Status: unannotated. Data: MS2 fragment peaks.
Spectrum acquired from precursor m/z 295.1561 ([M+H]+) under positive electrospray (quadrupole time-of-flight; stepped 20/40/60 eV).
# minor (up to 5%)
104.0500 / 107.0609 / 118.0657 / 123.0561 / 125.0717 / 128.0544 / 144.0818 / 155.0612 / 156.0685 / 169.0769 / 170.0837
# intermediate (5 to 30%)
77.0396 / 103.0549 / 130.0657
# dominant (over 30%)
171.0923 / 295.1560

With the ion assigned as [M+H]+, the free molecule has mass 295.1561 - 1.0073 = 294.1488.
Against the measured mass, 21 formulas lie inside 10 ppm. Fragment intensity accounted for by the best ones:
C14H19FN4O2 -1.3 ppm, 95%
C17H18N4O +2.6 ppm, 97%
C15H23N2O2P -3.0 ppm, 95%
C10H15FN10 +7.8 ppm, 94%
C14H22N4OS -8.9 ppm, 95%
We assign C17H18N4O, which fits the MS/MS peaks best (+2.6 ppm; RDBE = 11).
Key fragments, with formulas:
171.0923 C11H11N2+, loss of C6H8N2O
156.0685 C10H8N2+, loss of C7H11N2O
125.0717 C6H9N2O+, loss of C11H10N2
77.0396 C6H5+, loss of C11H14N4O; phenyl
With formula C17H18N4O, the structure that explains the spectrum is Cc1nn(-c2ccccc2)cc1CNc1cnccc1CO.
